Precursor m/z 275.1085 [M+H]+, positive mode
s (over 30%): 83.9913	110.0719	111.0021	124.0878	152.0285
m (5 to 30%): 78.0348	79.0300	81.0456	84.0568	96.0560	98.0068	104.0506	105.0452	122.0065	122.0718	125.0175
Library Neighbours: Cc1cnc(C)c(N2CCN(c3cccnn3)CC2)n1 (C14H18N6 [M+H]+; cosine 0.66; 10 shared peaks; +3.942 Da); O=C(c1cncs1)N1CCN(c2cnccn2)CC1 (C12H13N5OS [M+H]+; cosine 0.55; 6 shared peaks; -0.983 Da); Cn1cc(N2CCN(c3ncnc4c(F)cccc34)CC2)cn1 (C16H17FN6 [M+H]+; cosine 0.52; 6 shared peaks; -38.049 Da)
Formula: C12H14N6S
Precursor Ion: C12H15N6S+
Fragments: 152.0285 C6H6N3S+, 111.0021 C4H3N2S+, 110.0719 C5H8N3+
Groups: nitrile; pyrrolidine
Smiles: Cc1nc(C2CCN(c3snc(C)c3C#N)C2)n[nH]1
Instrument: Bruker timsTOF Pro 2
Collision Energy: 60 eV
